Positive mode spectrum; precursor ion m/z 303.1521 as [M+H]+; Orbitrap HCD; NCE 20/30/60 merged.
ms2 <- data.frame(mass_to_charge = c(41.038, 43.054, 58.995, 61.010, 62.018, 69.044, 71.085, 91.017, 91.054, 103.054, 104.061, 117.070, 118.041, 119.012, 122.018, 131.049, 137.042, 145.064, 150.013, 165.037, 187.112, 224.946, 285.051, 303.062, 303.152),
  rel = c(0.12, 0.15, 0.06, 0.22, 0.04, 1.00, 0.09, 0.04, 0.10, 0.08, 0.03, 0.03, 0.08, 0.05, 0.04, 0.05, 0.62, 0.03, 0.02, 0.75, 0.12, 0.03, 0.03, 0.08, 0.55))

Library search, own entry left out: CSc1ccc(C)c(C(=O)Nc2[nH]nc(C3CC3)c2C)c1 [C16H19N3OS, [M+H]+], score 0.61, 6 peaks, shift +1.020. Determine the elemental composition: C17H22N2OS. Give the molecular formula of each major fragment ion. 165.037 C9H9OS+, 137.042 C8H9S+, 69.044 C3H5N2+. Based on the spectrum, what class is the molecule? Benzenoids / Phenol ethers. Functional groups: thioether, benzene ring, imidazole. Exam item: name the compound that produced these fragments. Neticonazole. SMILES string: C(=CSC)(c1ccccc1OCCCCC)n1ccnc1.
